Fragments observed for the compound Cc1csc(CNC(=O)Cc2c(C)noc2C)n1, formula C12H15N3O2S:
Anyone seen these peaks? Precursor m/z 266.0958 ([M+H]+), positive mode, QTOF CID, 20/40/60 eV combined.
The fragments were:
ms2 = {68.0498: 14, 70.9954: 7, 72.0032: 14, 85.0109: 4, 110.0608: 15, 112.0224: 100, 129.0490: 22, 266.0962: 32}
Collision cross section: 161.3
